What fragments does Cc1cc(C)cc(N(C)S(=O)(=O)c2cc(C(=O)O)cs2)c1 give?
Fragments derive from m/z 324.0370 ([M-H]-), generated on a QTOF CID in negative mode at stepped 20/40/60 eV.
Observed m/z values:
134.0973;100 <C9H12N->, 198.0595;31 <C9H12NO2S->, 80.9802;10 <C4HS->
CCS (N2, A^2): 244.9
